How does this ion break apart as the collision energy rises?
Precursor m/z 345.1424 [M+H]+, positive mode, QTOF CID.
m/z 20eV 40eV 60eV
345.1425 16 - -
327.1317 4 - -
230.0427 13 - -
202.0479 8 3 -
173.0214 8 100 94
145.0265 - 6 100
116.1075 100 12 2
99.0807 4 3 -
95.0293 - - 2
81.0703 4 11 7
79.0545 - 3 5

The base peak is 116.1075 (C6H14NO+) when the collision energy is low and 145.0265 (C7H4F3+) when it is high.
Question: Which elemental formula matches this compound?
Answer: C16H19F3N2O3
Question: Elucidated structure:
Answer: O=C(CNC(=O)c1ccc(C(F)(F)F)cc1)NCCC1CCCO1
